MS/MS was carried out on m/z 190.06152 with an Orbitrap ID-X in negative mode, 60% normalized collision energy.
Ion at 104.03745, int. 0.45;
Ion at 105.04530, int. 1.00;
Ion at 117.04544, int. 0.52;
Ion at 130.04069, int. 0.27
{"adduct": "[M-H]-", "candidate_formulas": "C9H9N3O2 (-3.6 ppm)", "formula": "C9H9N3O2", "smiles": "Cc1cnc2nn(CC(=O)O)cc2c1"}
